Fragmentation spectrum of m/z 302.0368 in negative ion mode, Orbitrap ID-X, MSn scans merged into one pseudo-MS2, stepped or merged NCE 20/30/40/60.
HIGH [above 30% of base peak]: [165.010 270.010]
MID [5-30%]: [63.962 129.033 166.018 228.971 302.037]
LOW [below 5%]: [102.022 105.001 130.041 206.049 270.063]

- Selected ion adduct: [M-H]-
- Best-fit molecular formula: C11H14ClN3O3S
- Record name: N-(5-chloro-1H-indazol-7-yl)-2-methoxypropane-1-sulfonamide
- Elucidated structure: COC(C)CS(=O)(=O)Nc1cc(Cl)cc2cn[nH]c12
